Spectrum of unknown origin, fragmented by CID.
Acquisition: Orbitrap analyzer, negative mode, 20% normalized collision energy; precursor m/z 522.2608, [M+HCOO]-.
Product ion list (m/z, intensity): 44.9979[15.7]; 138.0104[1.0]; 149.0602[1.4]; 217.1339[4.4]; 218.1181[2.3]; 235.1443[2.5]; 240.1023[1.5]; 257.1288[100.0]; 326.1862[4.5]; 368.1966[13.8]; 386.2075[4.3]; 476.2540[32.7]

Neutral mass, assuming [M+HCOO]-: 522.2608 - 44.9982 = 477.2626 Da.
Taking C28H35N3O4 from the 62 candidates at 5 ppm (-0.3 ppm error, RDBE 13).
Fragment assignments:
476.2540 C28H34N3O4-, loss of formic acid from the adduct (CH2O2)
368.1966 C21H26N3O3-, loss of C8H10O3
326.1862 C19H24N3O2-, loss of C10H12O4
257.1288 C15H17N2O2-, loss of C14H19NO4
217.1339 C13H17N2O-, loss of C16H19NO5
Matched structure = 1-ACETYL-N-BENZYL-4-(N-CYCLOPENTYL4-METHOXYBENZAMIDO)PIPERIDINE-4-CARBOXAMIDE, C28H35N3O4, COc1ccc(C(=O)N(C2CCCC2)C2(C(=O)NCc3ccccc3)CCN(C(C)=O)CC2)cc1
